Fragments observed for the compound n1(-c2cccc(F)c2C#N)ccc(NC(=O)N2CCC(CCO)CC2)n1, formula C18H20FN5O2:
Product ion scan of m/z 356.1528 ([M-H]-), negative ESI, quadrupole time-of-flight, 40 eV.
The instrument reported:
108.0216 6
136.0192 30
136.0229 5
159.0358 5
173.0382 6
184.0309 77
185.0385 4
186.0450 5
199.0408 6
200.0503 100
227.0368 49
356.1574 11
Collision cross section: 195.5
